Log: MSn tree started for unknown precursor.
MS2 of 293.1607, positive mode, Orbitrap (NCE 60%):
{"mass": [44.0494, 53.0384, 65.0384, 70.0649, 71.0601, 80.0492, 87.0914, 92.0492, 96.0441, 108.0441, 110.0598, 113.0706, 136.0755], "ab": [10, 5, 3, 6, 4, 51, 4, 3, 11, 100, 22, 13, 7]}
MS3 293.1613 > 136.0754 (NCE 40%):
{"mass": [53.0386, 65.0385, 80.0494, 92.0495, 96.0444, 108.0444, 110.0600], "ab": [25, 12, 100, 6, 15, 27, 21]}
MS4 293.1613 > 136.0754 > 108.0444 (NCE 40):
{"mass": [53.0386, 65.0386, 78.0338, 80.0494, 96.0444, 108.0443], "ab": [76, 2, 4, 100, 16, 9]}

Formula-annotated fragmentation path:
C14H21N4O3+ -(C6H11N3O2)-> C8H10NO+ -(C2H4)-> C6H6NO+
Question: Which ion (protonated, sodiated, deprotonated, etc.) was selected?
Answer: [M+H]+
Question: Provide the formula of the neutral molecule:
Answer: C14H20N4O3
Question: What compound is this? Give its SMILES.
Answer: C(NC(=O)N1CCNC(=O)C1C)c1cccnc1OCC
